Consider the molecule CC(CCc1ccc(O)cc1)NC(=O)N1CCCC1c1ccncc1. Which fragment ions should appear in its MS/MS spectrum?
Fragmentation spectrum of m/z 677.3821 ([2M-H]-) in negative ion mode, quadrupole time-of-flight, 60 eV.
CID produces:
# ABUNDANT (over 30%)
190.086
# LESS ABUNDANT (5 to 30%)
78.034,338.189,119.062,94.039
Collision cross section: 263.6
